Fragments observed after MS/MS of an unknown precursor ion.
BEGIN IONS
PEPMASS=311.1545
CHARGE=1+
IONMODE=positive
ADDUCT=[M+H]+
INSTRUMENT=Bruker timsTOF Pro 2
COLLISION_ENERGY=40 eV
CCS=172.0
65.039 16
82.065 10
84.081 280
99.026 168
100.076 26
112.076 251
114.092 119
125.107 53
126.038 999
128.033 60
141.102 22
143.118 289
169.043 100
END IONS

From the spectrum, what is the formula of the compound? C14H22N4O2S. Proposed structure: CCc1cnc(CNC(=O)N2CCCC(C(=O)NC)C2)s1.
